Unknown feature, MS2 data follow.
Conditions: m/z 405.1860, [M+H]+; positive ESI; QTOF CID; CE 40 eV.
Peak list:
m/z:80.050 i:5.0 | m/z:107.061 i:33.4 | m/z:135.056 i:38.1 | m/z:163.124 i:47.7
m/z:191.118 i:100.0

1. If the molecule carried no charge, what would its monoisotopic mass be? 404.1779
2. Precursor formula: C21H27ClFN4O+
3. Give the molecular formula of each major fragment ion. 191.118 C11H15N2O+; 135.056 C7H7N2O+; 107.061 C6H7N2+
4. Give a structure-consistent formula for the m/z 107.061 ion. C6H7N2+
5. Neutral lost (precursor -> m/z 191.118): C10H12ClFN2
6. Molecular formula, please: C21H26ClFN4O
7. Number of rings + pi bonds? 10
8. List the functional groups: amide, aniline nitrogen, benzene ring, pyrrolidine, pyrazole, aryl fluoride, aryl chloride
9. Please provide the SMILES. CC(C)Cn1ncc(C(=O)NC2CCN(c3ccc(Cl)c(F)c3)C2)c1C1CC1
